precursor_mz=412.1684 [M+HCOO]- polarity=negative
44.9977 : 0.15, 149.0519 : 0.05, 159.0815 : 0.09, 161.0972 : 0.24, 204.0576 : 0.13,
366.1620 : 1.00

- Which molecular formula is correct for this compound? C21H22FN3O2
- Write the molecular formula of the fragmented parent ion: C22H23FN3O4-
- What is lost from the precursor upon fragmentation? CH2O2 (formic acid from the adduct) to 366.1620
- Structure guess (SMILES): Cn1c(CNC(=O)C2(c3ccccc3)CCOCC2)nc2cc(F)ccc21
- MS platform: Orbitrap ID-X, MSn scans merged into one pseudo-MS2
- Energy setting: NCE 15/20/40/60 merged
